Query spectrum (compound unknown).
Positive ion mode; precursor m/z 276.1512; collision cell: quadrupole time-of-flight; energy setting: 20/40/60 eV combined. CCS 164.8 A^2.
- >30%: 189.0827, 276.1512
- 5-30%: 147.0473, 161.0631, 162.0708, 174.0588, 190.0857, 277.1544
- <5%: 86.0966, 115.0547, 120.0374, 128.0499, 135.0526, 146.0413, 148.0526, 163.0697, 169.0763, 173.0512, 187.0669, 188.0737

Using [M+H]+, the arithmetic 276.1512 - 1.0073 gives 275.1439 Da for M.
12 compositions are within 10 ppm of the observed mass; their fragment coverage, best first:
C15H18FN3O +1.9 ppm, 83%
C8H15F2N9 +7.5 ppm, 83%
C10H21N5O2S +8.5 ppm, 82%
NOTE: C15H18FN3O and C8H15F2N9 tie on coverage -> reporting C15H18FN3O (+1.9 ppm, RDBE 8)
Fragment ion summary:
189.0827 C11H10FN2+, loss of C4H9NO
187.0669 C11H8FN2+, loss of C4H11NO
174.0588 C10H7FN2+, loss of C5H12NO
169.0763 C11H9N2+, loss of C4H10FNO
147.0473 C9H6FN+, loss of C6H13N2O
Cleaved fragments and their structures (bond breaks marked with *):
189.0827 *C(C)Nc1ccnc2cc(F)ccc12
187.0669 *C(C)Nc1ccnc2cc(F)ccc12
174.0588 *C(*)Nc1ccnc2cc(F)ccc12
169.0763 *c1ccc2c(NC(*)C)ccnc2c1
Spectrum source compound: CCN(C)C(=O)C(C)Nc1ccnc2cc(F)ccc12, C15H18FN3O.
